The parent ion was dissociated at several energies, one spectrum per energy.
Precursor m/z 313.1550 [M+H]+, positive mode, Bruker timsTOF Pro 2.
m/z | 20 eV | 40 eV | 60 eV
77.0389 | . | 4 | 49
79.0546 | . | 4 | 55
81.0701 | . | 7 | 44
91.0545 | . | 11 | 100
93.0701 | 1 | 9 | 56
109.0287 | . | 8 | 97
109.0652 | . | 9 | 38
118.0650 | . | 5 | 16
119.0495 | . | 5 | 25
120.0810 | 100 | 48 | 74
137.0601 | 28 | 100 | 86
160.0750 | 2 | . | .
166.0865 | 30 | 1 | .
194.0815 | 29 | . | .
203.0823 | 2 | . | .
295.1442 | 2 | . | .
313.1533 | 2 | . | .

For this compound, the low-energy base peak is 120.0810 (C8H10N+) and the high-energy base peak is 91.0545 (C7H7+).
Fragments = 194.0815 C10H12NO3+, 166.0865 C9H12NO2+, 137.0601 C8H9O2+, 120.0810 C8H10N+, 119.0495 C8H7O+, 118.0650 C8H8N+, 109.0652 C7H9O+, 109.0287 C6H5O2+
Formula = C18H20N2O3
Smiles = CC(C)c1ccoc1C(=O)NCC(=O)N1Cc2ccccc2C1
Name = N-[2-(2,3-dihydro-1H-isoindol-2-yl)-2-oxoethyl]-3-(propan-2-yl)furan-2-carboxamide
